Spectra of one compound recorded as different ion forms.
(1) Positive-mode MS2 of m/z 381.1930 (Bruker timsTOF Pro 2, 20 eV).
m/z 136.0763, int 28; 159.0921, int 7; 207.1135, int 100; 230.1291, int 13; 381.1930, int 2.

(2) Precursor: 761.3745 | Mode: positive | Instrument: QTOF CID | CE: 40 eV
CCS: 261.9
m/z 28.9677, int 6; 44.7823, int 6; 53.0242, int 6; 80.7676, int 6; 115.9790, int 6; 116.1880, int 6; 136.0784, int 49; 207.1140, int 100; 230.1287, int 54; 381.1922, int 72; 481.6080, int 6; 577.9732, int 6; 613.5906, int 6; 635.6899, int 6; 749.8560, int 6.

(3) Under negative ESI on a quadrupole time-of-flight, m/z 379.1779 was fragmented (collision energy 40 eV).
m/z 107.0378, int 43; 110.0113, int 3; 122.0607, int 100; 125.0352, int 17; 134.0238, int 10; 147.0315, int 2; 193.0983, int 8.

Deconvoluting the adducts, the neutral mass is 380.1857 from 381.1930 as [M+H]+; 380.1836 from 761.3745 as [2M+H]+; 380.1852 from 379.1779 as [M-H]-.
Question: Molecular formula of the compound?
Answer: C21H24N4O3
Question: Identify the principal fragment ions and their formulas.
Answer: from the [2M+H]+ precursor, 381.1922 C21H25N4O3+, 230.1287 C13H16N3O+, 207.1140 C11H15N2O2+, 53.0242 C3H3N+
Question: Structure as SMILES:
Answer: CN(CC(=O)Nc1cccc(OC)c1)Cc1nc(-c2ccc(CC)cc2)no1
